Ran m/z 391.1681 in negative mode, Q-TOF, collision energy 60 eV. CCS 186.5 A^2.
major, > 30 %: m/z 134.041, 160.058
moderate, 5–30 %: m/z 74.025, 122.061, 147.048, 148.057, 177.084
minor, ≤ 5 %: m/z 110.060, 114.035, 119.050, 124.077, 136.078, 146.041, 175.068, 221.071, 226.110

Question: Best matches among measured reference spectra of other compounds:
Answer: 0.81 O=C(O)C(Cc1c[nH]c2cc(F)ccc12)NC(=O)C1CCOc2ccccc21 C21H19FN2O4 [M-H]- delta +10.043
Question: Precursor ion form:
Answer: [M-H]-
Question: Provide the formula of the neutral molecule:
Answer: C20H25FN2O5
Question: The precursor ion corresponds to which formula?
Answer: C20H24FN2O5-
Question: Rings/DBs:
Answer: 9
Question: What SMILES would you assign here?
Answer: CCOC1COCCC1CC(=O)NC(Cc1c[nH]c2cc(F)ccc12)C(=O)O
